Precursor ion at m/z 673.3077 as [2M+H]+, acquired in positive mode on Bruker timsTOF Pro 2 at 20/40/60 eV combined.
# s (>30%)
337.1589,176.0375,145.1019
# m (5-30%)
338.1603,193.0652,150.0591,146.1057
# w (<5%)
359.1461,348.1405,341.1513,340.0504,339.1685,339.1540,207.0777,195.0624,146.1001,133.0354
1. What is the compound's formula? C17H24N2O3S
2. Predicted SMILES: CC1CCC(NC(=O)N2CCC(S(C)(=O)=O)C2)c2ccccc21
